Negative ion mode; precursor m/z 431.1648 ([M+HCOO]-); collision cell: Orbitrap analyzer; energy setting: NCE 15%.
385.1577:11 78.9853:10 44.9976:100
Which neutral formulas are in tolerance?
C21H26N2O3S (+0.5 ppm), C19H28FO5P (+2.0 ppm), C18H24F2N2O5 (+3.3 ppm), C18H24F6O2 (-3.8 ppm); 51 CHNOPSFCl formulas within 5 ppm
What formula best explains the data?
C21H26N2O3S
Top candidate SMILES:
CS(=O)(=O)N(CC(=O)NC1CCCCC1)c1ccc2c3c(cccc13)CC2
